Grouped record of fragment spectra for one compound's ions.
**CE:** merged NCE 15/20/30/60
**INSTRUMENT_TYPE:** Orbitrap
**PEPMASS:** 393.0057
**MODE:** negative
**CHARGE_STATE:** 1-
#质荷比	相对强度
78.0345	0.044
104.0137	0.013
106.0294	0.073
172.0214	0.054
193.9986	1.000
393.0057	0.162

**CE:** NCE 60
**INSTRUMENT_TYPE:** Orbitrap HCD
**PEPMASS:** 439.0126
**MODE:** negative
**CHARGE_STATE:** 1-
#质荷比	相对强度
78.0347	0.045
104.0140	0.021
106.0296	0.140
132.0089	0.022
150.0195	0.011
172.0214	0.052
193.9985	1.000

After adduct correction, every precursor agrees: 394.0130 from 393.0057 as [M-H]-; 394.0144 from 439.0126 as [M+HCOO]-.
{"formula": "C15H8ClF5N2O3", "fragments": "from the [M-H]- precursor, 193.9986 C7H4ClF3N-, 172.0214 C7H4F2NO2-, 106.0294 C6H4NO-, 78.0345 C5H4N-", "smiles": "O=C(Nc1ccc2c(c1)OC(F)(F)O2)Nc1ccc(Cl)c(C(F)(F)F)c1"}
